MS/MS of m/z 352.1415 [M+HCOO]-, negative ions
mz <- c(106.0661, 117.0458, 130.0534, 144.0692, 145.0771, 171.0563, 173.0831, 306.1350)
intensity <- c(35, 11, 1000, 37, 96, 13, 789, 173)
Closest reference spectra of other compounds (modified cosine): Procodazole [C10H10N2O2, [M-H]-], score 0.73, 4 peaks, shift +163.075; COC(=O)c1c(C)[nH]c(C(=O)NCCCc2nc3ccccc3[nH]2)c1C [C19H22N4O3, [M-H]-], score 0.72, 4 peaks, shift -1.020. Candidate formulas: C17H17N5O (0.0 ppm), C17H25NS2 (+1.5 ppm), C14H26FNOS2 (-2.2 ppm), C16H21NO5 (+4.3 ppm); 11 CHNOPSFCl formulas within 5 ppm. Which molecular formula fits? C17H17N5O. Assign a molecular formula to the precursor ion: C18H18N5O3-. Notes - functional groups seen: urea, benzene ring. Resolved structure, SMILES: Cc1cn(-c2ccc(NC(=O)Nc3ccccc3C)cc2)nn1. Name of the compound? DDX3-IN-1. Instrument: Orbitrap ID-X, MSn scans merged into one pseudo-MS2. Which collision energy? stepped or merged NCE 15/20/40/60.
